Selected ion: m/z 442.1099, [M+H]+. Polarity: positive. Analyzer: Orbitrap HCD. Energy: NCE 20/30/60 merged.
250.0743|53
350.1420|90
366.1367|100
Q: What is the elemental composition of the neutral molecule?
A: C21H20ClN5O2S
Q: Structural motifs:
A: sulfone; benzene ring; pyrrolidine; pyrimidine; aryl chloride
Q: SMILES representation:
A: Cc1ccc(S(=O)(=O)c2nnn3c2nc(N2CCCC2)c2cc(Cl)ccc23)cc1C
